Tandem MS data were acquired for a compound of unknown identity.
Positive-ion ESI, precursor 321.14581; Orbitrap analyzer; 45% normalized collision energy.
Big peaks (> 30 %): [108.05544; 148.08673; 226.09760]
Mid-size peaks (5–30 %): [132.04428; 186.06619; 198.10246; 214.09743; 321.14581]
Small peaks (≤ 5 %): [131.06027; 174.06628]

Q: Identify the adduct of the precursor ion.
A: [M+H]+
Q: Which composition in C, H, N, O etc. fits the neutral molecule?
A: C17H16N6O
Q: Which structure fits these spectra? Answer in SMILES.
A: O=c1ccc(-c2ccncc2)nn1CC1CN(c2ncccn2)C1
